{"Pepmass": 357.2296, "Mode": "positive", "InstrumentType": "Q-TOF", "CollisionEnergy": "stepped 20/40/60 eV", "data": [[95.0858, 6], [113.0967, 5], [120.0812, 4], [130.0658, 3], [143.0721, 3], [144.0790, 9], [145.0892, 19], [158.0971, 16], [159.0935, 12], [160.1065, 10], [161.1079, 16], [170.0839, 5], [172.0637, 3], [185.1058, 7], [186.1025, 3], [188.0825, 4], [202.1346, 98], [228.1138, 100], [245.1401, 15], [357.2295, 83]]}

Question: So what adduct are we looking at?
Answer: [M+H]+
Question: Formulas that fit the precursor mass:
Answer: C20H28N4O2 (+3.1 ppm), C12H33ClN8S (-4.0 ppm), C12H32N6O4S (+4.9 ppm), C13H25FN10O (+7.4 ppm); 34 CHNOPSFCl formulas within 10 ppm
Question: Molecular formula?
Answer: C20H28N4O2
Question: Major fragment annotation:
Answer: 245.1401 C13H17N4O+; 228.1138 C13H14N3O+; 202.1346 C12H16N3+; 188.0825 C10H10N3O+; 170.0839 C11H10N2+; 120.0812 C8H10N+; 113.0967 C7H13O+; 95.0858 C7H11+
Question: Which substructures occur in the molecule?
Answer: urea, benzene ring, pyrazole
Question: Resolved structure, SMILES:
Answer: Cc1cc(C)cc(-n2nc(NC(=O)NC(C)C3CCOCC3)cc2C)c1
